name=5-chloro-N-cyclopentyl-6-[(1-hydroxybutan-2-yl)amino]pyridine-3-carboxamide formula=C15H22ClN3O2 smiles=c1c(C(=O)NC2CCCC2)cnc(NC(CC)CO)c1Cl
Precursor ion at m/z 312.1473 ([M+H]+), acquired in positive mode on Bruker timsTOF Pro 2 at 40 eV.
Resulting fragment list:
[172.0281,1000] [C6H7ClN3O+] [240.0906,847] [C11H15ClN3O+] [155.0015,533] [C6H4ClN2O+] [157.0170,226] [C6H6ClN2O+] [84.0812,150] [C5H10N+] [129.0221,140] [C5H6ClN2+] [252.0900,115] [C12H15ClN3O+] [294.1369,107] [C15H21ClN3O+] [205.0976,77] [C11H13N2O2+] [226.0740,75] [C10H13ClN3O+] [127.0067,73] [C5H4ClN2+] [184.0284,69] [C7H7ClN3O+] [134.0609,52] [160.0402,35]
